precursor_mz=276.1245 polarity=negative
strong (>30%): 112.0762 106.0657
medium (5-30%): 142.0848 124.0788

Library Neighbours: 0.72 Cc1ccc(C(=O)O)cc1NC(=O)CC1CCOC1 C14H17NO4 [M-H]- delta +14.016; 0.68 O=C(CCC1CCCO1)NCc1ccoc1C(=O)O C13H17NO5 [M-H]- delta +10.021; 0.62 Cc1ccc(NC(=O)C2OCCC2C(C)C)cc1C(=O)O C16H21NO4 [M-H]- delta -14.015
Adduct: [M-H]-
Formula: C15H19NO4
Fragments: 142.0848 C7H12NO2-, 112.0762 C6H10NO-, 106.0657 C7H8N-
Groups: carboxylic acid, amide, benzene ring
Smiles: c1cc(C)c(NC(=O)CC2CCOCC2)cc1C(=O)O
Name: 4-methyl-3-[2-(oxan-4-yl)acetamido]benzoic acid
Instrument: Bruker timsTOF Pro 2
Collision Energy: 60 eV
Ccs: 170.7
